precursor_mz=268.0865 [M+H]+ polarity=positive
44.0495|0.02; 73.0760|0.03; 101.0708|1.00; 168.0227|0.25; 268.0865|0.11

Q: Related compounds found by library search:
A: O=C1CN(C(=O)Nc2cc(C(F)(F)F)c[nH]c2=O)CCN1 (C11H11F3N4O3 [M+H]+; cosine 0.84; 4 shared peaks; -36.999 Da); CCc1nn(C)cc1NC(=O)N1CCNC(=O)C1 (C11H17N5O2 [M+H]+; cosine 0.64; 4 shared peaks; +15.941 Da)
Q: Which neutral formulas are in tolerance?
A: C10H19ClNO3P (+0.4 ppm), C10H13N5O2S (+0.9 ppm), C18H9N3 (-1.6 ppm), C8H15FN3O4P (+3.0 ppm), C7H14FN5O3S (-3.4 ppm); 10 CHNOPSFCl formulas within 5 ppm
Q: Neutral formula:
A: C10H13N5O2S
Q: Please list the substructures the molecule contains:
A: lactam, urea
Q: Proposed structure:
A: O=C(Nc1nc(C2CC2)ns1)NC1CCNC1=O
Q: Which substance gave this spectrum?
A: 1-(3-cyclopropyl-1,2,4-thiadiazol-5-yl)-3-(2-oxopyrrolidin-3-yl)urea
Q: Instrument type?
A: Orbitrap ID-X
Q: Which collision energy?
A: NCE 15%
